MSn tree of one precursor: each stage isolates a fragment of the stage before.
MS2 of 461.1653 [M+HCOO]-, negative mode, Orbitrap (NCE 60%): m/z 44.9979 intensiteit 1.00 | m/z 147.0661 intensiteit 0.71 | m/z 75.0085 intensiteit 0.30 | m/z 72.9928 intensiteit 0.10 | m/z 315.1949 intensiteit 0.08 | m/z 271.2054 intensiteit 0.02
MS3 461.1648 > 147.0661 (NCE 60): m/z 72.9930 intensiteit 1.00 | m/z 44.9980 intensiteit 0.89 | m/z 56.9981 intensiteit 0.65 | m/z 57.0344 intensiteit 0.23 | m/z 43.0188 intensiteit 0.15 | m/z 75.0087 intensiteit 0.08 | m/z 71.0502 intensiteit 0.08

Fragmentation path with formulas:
C20H29O12- -(C14H18O8)-> C6H11O4-
{"formula": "C19H28O10", "smiles": "OC1C(O)C(CO)OC(Oc2ccc(COC(=O)C(O)C(C)(O)CC)cc2)C1O"}
